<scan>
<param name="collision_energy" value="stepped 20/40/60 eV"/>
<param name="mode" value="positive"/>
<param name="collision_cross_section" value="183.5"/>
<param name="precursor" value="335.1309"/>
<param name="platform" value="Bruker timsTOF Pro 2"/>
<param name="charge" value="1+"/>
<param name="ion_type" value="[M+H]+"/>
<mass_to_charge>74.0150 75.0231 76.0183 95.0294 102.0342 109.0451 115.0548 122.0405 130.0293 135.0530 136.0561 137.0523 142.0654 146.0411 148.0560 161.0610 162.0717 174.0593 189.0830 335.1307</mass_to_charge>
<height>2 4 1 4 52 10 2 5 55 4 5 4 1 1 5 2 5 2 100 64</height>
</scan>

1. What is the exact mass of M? 334.1230
2. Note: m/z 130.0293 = C8H4NO+
3. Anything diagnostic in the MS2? 109.0451 = fluorobenzyl
4. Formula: C19H15FN4O
5. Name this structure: 4-cyano-N-{2-[1-(4-fluorophenyl)-1H-pyrazol-3-yl]ethyl}benzamide
6. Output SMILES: N#Cc1ccc(C(=O)NCCc2ccn(-c3ccc(F)cc3)n2)cc1
